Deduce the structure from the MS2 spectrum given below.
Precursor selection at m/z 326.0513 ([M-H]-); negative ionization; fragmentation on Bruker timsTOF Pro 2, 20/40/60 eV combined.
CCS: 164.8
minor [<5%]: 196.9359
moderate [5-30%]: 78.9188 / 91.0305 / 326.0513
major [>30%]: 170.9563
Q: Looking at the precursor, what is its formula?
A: C13H17BrN3O2-
Q: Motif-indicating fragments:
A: 78.9188 = bromide
Q: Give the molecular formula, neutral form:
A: C13H18BrN3O2
Q: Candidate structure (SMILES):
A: CC(C)(O)CN(C(=O)Nc1ccncc1Br)C1CC1
